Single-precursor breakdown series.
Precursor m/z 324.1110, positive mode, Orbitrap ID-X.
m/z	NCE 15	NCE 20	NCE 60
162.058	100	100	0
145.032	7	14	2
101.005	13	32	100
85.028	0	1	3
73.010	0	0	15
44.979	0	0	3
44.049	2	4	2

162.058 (C6H12NO2S+) dominates at low energy and 101.005 (C4H5OS+) at high energy.
{"adduct": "[M+H]+", "fragments": "162.058 C6H12NO2S+, 145.032 C6H9O2S+, 101.005 C4H5OS+, 73.010 C3H5S+", "formula": "C12H21NO7S", "class": "Fatty Acyls", "smiles": "C1(O)C(O)C(CO)OC(OCCNC(=O)C=CSC)C1O", "name": "Entadamide-a-beta-d-glucopyranoside"}
